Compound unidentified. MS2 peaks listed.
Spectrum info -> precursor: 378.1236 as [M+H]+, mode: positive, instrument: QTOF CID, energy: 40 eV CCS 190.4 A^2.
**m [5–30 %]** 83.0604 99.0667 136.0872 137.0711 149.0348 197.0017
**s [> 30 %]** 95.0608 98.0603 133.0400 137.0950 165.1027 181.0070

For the [M+H]+ case the neutral comes to 378.1236 - 1.0073 = 377.1163 Da.
116 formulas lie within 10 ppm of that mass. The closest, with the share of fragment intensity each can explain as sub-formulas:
C16H16F5N3O2 +0.1 ppm, 100%
C14H13F2N9O2 +0.8 ppm, 100%
C16H19N5O4S +1.5 ppm, 100%
Fragment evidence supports C16H19N5O4S and C16H16F5N3O2 equally; accepted formula C16H19N5O4S at +1.5 ppm with RDBE 10.
Formulas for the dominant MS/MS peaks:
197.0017 C7H5N2O3S+, loss of C9H15N3O
181.0070 C7H5N2O2S+, loss of C9H15N3O2
165.1027 C9H13N2O+, loss of C7H7N3O3S
136.0872 C7H10N3+, loss of C9H10N2O4S
133.0400 C7H5N2O+, loss of C9H15N3O3S
98.0603 C5H8NO+, loss of C11H12N4O3S
95.0608 C5H7N2+, loss of C11H13N3O4S
Everything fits Cn1cc(C2OCCCC2NS(=O)(=O)c2ccc3[nH]c(=O)[nH]c3c2)cn1, a C16H19N5O4S molecule.
